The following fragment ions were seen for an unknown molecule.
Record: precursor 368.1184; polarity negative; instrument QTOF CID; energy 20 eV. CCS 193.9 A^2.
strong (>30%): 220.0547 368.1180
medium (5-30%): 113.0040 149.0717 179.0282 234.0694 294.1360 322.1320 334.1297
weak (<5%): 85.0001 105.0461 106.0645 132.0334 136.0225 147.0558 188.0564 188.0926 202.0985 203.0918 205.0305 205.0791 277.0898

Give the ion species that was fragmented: [M-H]-. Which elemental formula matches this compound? C18H19N5O2S. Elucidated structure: COc1ccc(-n2c(C)nnc2SCC(=O)NCc2cccnc2)cc1. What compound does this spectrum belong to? 2-{[4-(4-methoxyphenyl)-5-methyl-4H-1,2,4-triazol-3-yl]sulfanyl}-N-[(pyridin-3-yl)methyl]acetamide.
